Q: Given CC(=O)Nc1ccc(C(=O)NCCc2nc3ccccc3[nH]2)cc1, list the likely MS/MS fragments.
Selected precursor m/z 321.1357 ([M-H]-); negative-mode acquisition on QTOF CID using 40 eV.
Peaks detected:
strong (>30%): 131.0618 [C8H7N2-]
medium (5-30%): 189.0675 [C10H9N2O2-] 160.0883 [C9H10N3-] 130.0536 [C8H6N2-] 143.0614 [C9H7N2-] 134.0613 [C8H8NO-]
weak (<5%): 92.0504 [C6H6N-]
